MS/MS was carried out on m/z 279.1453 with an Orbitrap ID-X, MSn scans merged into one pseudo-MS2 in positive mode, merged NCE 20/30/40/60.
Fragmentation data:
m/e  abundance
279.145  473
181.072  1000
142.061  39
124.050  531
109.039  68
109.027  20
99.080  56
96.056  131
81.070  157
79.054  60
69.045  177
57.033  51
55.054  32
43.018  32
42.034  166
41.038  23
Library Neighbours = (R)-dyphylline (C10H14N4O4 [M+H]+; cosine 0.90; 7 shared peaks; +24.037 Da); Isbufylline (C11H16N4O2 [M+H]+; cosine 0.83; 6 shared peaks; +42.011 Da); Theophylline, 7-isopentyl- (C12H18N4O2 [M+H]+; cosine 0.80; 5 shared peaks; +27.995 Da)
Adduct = [M+H]+
Neutral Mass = 278.1379
Formula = C13H18N4O3
Smiles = Cn1c(=O)c2c(ncn2CC2CCCOC2)n(C)c1=O
